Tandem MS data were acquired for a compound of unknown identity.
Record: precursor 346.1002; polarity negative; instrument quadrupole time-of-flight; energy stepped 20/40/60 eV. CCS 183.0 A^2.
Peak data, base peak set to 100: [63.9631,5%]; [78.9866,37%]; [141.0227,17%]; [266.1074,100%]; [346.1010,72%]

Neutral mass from [M-H]-: 346.1002 + 1.0073 = 347.1075 Da.
Formula: C14H22ClN3O3S, +1.3 ppm, RDBE 5 (one of 83 candidates at 10 ppm).
Main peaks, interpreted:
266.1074 C13H17ClN3O-, loss of CH4O2S
141.0227 C6H6ClN2-, loss of C8H15NO3S
78.9866 CH3O2S-, loss of C13H18ClN3O
63.9631 O2S-, loss of C14H21ClN3O
With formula C14H22ClN3O3S, the structure that explains the spectrum is CCC(CC)(CNC(=O)c1[nH]nc(C2CC2)c1Cl)S(C)(=O)=O.
Some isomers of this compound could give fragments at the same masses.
